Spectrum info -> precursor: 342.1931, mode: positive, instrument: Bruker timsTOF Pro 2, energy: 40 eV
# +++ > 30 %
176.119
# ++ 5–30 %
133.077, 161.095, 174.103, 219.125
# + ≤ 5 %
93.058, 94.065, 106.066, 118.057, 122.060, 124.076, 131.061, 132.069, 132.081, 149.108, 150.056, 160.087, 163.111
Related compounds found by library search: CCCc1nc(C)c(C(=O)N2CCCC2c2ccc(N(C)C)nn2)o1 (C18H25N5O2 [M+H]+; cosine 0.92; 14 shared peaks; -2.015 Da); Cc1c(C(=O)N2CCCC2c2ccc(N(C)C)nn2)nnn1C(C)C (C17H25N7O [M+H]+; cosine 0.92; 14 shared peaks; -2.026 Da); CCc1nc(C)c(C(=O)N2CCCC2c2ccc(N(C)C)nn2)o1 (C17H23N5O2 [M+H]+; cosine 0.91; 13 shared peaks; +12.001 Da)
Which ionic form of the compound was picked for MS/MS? [M+H]+
Deduce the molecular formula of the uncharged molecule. C18H23N5O2
2D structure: Cc1nc(C2CC2)oc1C(=O)N1CCCC1c1ccc(N(C)C)nn1
